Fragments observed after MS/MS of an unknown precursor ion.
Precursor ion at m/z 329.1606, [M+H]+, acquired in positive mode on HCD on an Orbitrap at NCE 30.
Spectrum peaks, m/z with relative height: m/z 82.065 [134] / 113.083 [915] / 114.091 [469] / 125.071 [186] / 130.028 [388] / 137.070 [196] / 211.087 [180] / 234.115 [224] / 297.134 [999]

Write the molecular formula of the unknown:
C17H20N4O3
Title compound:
3-[(3aR,7aS)-1-(2-methoxyethyl)-2-oxo-octahydro-1H-imidazo[4,5-c]pyridine-5-carbonyl]benzonitrile
Output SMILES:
COCCN1C(=O)NC2CN(C(=O)c3cccc(C#N)c3)CCC21
